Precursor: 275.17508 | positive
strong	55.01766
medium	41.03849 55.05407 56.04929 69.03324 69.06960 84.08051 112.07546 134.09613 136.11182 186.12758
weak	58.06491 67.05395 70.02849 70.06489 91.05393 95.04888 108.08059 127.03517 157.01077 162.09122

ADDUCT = [M+H]+
FORMULA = C16H22N2O2
FRAGMENTS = 134.09613 C9H12N+; 112.07546 C6H10NO+; 84.08051 C5H10N+; 69.06960 C5H9+; 55.01766 C3H3O+
GROUPS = amide, lactam, benzene ring
SMILES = CCc1cc(NC(=O)C2(C)CCC(=O)NC2)ccc1C
INSTRUMENT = Orbitrap ID-X
COLLISION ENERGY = NCE 60%
